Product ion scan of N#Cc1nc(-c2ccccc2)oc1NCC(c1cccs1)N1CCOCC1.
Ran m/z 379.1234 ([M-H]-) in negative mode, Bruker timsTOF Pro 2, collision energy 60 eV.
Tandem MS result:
m/z|INTENSITY|Annotation
106.005|100|C4N3O-
156.033|3|C9H4N2O-
183.044|80|
196.053|6|C11H6N3O-
